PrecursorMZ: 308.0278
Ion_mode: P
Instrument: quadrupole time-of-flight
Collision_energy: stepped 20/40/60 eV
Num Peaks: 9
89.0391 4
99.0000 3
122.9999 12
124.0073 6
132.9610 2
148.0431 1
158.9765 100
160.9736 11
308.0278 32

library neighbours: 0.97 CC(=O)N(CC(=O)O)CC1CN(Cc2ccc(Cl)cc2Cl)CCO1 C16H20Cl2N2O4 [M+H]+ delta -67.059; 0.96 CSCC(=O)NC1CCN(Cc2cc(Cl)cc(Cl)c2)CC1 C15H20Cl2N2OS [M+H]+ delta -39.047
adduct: [M+H]+
formula: C12H15Cl2NO2S
precursor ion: C12H16Cl2NO2S+
fragments: 158.9765 C7H5Cl2+, 124.0073 C7H5Cl+, 122.9999 C7H4Cl+
smiles: O=S1(=O)CCCN(Cc2cc(Cl)ccc2Cl)CC1
